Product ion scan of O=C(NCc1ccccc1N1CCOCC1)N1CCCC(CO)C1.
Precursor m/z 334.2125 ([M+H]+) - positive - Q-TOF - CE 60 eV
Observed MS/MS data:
176.1081 / 49 (C11H14NO+); 148.1131 / 65 (C10H14N+); 146.0974 / 55 (C10H12N+); 131.0738 / 38 (C9H9N+); 120.0817 / 49 (C8H10N+); 118.0660 / 100 (C8H8N+); 117.0586 / 30 (C8H7N+); 91.0547 / 42 (C7H7+)
